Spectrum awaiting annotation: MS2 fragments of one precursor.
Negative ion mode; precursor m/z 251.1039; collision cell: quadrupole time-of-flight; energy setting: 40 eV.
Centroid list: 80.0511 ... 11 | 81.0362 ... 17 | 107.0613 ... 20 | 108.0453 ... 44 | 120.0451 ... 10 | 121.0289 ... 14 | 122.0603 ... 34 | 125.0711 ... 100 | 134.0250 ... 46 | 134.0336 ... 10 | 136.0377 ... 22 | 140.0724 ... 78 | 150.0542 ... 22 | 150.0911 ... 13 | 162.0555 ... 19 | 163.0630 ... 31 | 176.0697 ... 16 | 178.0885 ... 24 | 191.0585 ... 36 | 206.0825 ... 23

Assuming [M-H]-, subtracting the adduct gives 251.1039 + 1.0073 = 252.1112 Da for the neutral.
There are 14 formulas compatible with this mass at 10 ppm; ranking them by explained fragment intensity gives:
C12H16N2O4 +0.7 ppm, 87%
C10H13FN6O -9.2 ppm, 70%
C9H17FN2O5 -3.9 ppm, 66%
C7H17ClN6O2 +4.1 ppm, 58%
m/z 140.0724 unexplained by C10H13FN6O; explained by C12H16N2O4 as C7H10NO2-.
Scoring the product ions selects C12H16N2O4 (mass error +0.7 ppm, RDBE 6).
Explained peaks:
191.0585 C10H9NO3-, loss of C2H6NO
163.0630 C9H9NO2-, loss of C3H6NO2
140.0724 C7H10NO2-, loss of C5H5NO2
134.0250 C7H4NO2-, loss of C5H11NO2
125.0711 C6H9N2O-, loss of C6H6O3
122.0603 C7H8NO-, loss of C5H7NO3
108.0453 C6H6NO-, loss of C6H9NO3
Observed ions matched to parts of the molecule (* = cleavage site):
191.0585 *c1occc1C(=O)N1CCCC(*)(O)C1
125.0711 *N1CCCC(*)(C(N)=O)C1
Spectrum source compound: Cc1occc1C(=O)N1CCCC(O)(C(N)=O)C1, C12H16N2O4.
